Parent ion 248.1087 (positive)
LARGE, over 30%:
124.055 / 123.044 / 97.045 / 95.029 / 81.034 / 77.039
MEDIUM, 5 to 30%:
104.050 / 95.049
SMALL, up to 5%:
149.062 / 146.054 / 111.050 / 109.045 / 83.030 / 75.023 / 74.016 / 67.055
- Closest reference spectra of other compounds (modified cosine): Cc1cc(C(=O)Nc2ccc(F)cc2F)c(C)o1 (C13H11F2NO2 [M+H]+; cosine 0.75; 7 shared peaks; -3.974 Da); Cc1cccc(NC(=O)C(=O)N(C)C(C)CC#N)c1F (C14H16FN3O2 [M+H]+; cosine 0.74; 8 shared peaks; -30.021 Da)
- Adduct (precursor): [M+H]+
- Neutral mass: 247.1009
- What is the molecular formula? C14H14FNO2
- Are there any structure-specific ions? 109.045 = fluorobenzyl, 77.039 = phenyl
- rdbe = 8
- Structure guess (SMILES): Cc1ccc(NC(=O)c2cc(C)oc2C)c(F)c1
- MS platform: Bruker timsTOF Pro 2
- Which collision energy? 60 eV
- CCS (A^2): 155.1
